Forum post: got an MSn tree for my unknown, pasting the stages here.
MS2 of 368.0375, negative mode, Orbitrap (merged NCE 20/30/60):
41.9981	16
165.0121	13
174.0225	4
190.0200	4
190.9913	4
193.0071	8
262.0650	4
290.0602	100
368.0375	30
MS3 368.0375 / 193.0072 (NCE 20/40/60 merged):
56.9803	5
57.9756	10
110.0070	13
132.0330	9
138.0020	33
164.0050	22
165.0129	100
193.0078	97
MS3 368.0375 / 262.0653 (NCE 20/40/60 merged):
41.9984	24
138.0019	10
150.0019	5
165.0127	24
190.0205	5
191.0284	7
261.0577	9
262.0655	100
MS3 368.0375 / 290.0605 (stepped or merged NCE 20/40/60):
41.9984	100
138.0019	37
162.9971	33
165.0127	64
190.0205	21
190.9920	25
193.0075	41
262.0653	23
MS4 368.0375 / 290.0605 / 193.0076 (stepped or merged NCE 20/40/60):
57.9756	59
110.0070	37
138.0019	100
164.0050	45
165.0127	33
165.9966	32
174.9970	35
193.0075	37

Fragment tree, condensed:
C14H14N3O5S2-, minus C6H9NO3S gives C8H5N2O2S-
C14H14N3O5S2-, minus C2H2O3S gives C12H12N3O2S-
C14H14N3O5S2-, minus CH2O2S gives C13H12N3O3S-, minus C5H7NO gives C8H5N2O2S-
adduct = [M-H]-
formula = C14H15N3O5S2
smiles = CS(=O)(=O)N1CCCC1C(=O)Nc1nc2cc3c(cc2s1)OCO3
